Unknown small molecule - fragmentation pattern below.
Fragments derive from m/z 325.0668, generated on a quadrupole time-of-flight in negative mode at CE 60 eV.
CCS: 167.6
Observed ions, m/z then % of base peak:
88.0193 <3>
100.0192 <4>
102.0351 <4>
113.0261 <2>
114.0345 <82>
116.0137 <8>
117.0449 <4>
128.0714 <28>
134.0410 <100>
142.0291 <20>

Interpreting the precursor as [M-H]- gives M = 325.0668 + 1.0073, i.e. 326.0741 Da.
10 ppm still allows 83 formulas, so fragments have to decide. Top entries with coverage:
C12H9F3N6O2 +0.5 ppm, 100%
C14H15FN2O4S +1.3 ppm, 100%
C10H14N8OS2 +2.7 ppm, 100%
NOTE: C14H15FN2O4S and C12H9F3N6O2 tie on coverage -> reporting C14H15FN2O4S (+1.3 ppm, RDBE 8)
Assign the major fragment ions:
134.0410 C8H5FN-, loss of C6H9NO4S
128.0714 C6H10NO2-, loss of C8H4FNO2S
114.0345 C8H4N-, loss of C6H10FNO4S
102.0351 C7H4N-, loss of C7H10FNO4S
100.0192 C7H2N-, loss of C7H12FNO4S
Each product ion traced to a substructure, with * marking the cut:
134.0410 *Cc1cc(C#N)ccc1F
128.0714 *N1CCCC1(C)C(=O)O
114.0345 *Cc1cc(C#N)ccc1*
102.0351 *c1ccc(C#N)cc1*
Confirmed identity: (2S)-1-[(5-cyano-2-fluorophenyl)methanesulfonyl]-2-methylpyrrolidine-2-carboxylic acid, C14H15FN2O4S, CC1(C(=O)O)CCCN1S(=O)(=O)Cc1cc(C#N)ccc1F
